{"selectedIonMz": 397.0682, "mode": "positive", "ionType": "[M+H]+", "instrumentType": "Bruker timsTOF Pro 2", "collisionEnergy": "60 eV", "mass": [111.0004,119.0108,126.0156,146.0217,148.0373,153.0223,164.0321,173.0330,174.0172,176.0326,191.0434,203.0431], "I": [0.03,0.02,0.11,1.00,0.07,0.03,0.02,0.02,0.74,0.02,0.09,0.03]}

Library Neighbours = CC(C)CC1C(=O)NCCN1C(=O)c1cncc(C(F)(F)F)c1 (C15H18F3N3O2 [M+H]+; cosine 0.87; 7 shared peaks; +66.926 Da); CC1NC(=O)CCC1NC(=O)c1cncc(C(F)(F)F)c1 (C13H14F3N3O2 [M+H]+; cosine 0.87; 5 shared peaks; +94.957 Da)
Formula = C17H12ClF3N4O2
Smiles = O=C(NCCc1nc(-c2ccc(Cl)cc2)no1)c1cncc(C(F)(F)F)c1
Name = N-{2-[3-(4-chlorophenyl)-1,2,4-oxadiazol-5-yl]ethyl}-5-(trifluoromethyl)pyridine-3-carboxamide
